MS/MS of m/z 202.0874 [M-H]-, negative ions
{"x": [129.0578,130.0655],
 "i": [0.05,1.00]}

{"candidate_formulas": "C12H13NO2 (+0.2 ppm), C5H13N7S (-3.1 ppm), C7H14ClN5 (+4.4 ppm)", "formula": "C12H13NO2", "fragments": "129.0578 C9H7N-", "groups": "carboxylic acid; benzene ring; indole", "smiles": "Cc1ccc2c(ccn2CCC(=O)O)c1", "instrument": "Orbitrap ID-X", "collision_energy": "60% (normalized)"}
